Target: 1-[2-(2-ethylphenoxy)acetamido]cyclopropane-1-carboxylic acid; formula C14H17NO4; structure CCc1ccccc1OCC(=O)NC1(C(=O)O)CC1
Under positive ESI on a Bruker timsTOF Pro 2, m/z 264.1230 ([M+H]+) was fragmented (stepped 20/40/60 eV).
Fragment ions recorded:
over 30% | 135.081 [C9H11O+]; 218.118 [C13H16NO2+]
5 to 30% | 77.040 [C6H5+]; 97.053 [C5H7NO+]; 103.055 [C8H7+]; 105.070 [C8H9+]; 200.107 [C13H14NO+]; 246.113 [C14H16NO3+]
CCS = 161.0
